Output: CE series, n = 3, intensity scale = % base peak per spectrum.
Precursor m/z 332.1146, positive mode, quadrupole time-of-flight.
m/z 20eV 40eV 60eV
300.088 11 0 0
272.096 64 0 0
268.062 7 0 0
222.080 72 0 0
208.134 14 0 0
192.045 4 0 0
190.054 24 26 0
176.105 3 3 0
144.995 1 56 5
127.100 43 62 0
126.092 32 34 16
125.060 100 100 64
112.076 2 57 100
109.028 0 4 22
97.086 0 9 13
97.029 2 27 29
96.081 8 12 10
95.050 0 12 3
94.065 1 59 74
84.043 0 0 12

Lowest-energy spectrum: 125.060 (C7H9O2+) on top. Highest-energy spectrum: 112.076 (C6H10NO+) on top.
Q: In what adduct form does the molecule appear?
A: [M+H]+
Q: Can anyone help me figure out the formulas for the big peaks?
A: 300.088 C13H18NO5S+, 272.096 C12H18NO4S+, 222.080 C8H16NO4S+, 190.054 C7H12NO3S+, 144.995 C5H5O3S+, 127.100 C7H13NO+, 126.092 C7H12NO+, 125.060 C7H9O2+
Q: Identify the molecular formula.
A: C14H21NO6S
Q: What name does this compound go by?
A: methyl 2-(methoxymethyl)-1-[(5-methylfuran-2-yl)sulfonyl]piperidine-2-carboxylate
Q: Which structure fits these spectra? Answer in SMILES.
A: COCC1(C(=O)OC)CCCCN1S(=O)(=O)c1ccc(C)o1
